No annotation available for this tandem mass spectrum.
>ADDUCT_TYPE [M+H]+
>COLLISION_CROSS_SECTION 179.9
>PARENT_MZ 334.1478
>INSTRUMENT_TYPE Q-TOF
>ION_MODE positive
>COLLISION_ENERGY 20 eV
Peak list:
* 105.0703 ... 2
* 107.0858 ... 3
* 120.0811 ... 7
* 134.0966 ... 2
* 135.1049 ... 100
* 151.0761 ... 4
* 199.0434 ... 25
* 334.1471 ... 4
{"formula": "C18H23NO3S", "smiles": "c1(C)cccc(CC)c1NS(=O)(=O)c1cc(C)c(C)cc1OC"}
